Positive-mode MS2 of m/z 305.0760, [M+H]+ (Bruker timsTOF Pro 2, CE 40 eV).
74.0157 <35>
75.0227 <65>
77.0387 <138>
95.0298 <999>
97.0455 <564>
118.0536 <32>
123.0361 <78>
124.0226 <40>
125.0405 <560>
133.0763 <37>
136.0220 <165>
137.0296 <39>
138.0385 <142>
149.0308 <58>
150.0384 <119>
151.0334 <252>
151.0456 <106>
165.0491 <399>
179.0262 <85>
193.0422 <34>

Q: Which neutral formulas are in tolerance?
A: C10H16F3O5P (-0.1 ppm), C7H15ClF2N6OS (+0.9 ppm), C15H13FN2O2S (+1.8 ppm), C12H14F2N2O3S (-2.0 ppm); 64 CHNOPSFCl formulas within 10 ppm
Q: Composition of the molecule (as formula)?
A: C15H13FN2O2S
Q: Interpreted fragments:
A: 125.0405 C7H6FO+; 97.0455 C6H6F+; 95.0298 C6H4F+
Q: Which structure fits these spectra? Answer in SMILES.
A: Cc1sc(NC(=O)COc2ccc(F)cc2)c(C#N)c1C
